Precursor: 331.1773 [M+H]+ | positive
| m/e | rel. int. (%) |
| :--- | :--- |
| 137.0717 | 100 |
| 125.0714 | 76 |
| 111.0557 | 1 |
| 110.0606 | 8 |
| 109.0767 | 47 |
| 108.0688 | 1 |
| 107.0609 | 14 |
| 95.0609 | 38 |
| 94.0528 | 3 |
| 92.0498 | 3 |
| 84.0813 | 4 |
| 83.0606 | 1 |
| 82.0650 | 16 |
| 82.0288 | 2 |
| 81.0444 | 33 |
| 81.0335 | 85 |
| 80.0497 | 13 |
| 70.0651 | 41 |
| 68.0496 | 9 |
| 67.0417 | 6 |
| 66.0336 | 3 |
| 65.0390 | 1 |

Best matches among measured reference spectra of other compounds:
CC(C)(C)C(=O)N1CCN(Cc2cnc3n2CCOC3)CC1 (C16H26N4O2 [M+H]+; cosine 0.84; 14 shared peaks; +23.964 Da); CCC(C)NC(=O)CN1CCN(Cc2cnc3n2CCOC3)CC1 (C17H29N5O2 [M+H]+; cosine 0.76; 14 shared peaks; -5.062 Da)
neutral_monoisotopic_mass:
330.1692
Write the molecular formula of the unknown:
C17H22N4O3
Proposed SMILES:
C1CC(C(=O)NCc2ccco2)N(Cc2cnc3n2CCOC3)C1
Which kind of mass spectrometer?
Bruker timsTOF Pro 2
Energy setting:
60 eV
CCS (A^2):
167.4
